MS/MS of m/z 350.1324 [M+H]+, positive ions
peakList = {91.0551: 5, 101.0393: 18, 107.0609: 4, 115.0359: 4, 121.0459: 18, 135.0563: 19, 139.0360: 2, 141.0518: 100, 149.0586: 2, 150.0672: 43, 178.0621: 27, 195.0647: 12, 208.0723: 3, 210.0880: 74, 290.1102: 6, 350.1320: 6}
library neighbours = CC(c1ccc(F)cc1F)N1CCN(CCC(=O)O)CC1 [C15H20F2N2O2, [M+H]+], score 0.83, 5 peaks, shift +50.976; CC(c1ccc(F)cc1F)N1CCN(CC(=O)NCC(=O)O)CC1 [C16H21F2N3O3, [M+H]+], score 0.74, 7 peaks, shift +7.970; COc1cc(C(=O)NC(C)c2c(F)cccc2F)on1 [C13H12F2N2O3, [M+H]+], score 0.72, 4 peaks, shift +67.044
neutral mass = 349.1238
formula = C17H17F2N3O3
fragments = 290.1102 C15H14F2N3O+, 210.0880 C9H12N3O3+, 141.0518 C8H7F2+, 115.0359 C6H5F2+, 107.0609 C6H7N2+
rdbe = 10
name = methyl 2-[2-(2,3-difluorophenyl)ethyl]-3-oxo-2H,3H,5H,6H,7H,8H-pyrido[4,3-c]pyridazine-6-carboxylate
smiles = COC(=O)N1CCc2nn(CCc3cccc(F)c3F)c(=O)cc2C1
instrument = Bruker timsTOF Pro 2
collision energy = 40 eV
ccs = 174.6
